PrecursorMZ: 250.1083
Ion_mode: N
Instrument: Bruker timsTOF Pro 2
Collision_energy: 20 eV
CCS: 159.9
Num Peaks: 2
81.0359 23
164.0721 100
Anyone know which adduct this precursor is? [M-H]-. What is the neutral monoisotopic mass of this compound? 251.1158. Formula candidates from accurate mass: C11H19F2NOS (+0.1 ppm), C13H17NO4 (-0.7 ppm), C7H18N5O3P (+3.4 ppm), C11H16F3NO2 (+9.0 ppm); 10 CHNOPSFCl formulas within 10 ppm. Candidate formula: C13H17NO4. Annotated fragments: 164.0721 C9H10NO2-, 81.0359 C5H5O-. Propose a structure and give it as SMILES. Cc1ccoc1C(=O)N(CC(C)C(=O)O)C1CC1. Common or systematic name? 3-[N-cyclopropyl-1-(3-methylfuran-2-yl)formamido]-2-methylpropanoic acid.
